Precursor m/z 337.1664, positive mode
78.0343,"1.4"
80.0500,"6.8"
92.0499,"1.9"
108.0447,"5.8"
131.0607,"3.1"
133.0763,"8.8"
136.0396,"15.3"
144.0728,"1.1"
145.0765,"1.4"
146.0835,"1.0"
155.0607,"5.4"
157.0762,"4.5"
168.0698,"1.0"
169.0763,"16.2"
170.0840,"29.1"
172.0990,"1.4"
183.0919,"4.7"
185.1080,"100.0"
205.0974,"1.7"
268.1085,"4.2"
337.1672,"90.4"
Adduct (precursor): [M+H]+
Molecular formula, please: C19H20N4O2
Major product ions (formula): 185.1080 C12H13N2+, 170.0840 C11H10N2+, 169.0763 C11H9N2+, 136.0396 C7H6NO2+, 133.0763 C8H9N2+
Any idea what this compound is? 1-methyl-4-[2-(1-methyl-1H-1,3-benzodiazol-2-yl)pyrrolidine-1-carbonyl]-1,2-dihydropyridin-2-one
Compound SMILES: N1(C(=O)c2ccn(C)c(=O)c2)CCCC1c1nc2ccccc2n1C
Instrument: Bruker timsTOF Pro 2
Energy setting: 20/40/60 eV combined
Collision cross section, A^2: 186.3
